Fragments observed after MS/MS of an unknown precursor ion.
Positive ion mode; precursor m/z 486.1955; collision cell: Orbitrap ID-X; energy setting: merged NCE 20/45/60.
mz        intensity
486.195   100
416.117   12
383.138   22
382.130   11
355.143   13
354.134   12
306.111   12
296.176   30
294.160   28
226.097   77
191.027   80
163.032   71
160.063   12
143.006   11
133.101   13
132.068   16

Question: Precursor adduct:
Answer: [M+H]+
Question: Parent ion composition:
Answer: C27H28N5O2S+
Question: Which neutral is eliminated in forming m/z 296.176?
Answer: C9H6N2OS
Question: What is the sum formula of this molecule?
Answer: C27H27N5O2S
Question: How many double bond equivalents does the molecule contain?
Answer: 17
Question: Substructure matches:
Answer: thioether; benzene ring; pyridine; pyrimidine
Question: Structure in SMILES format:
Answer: CC(C)CCn1c(SCc2cc(=O)n3ccccc3n2)nc2c(-c3ccccc3)cn(C)c2c1=O
